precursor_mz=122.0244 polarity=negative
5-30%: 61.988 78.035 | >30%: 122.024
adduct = [M-H]-
candidate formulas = C6H5NO2 (-2.9 ppm)
formula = C6H5NO2
fragments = 78.035 C5H4N-
neutral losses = CO2 (carbon dioxide) to 78.035
np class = Alkaloids / Nicotinic acid alkaloids
smiles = O=C(O)c1ccncc1
name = Isonicotinic acid
main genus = Arabidopsis
instrument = Orbitrap ID-X
collision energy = NCE 20
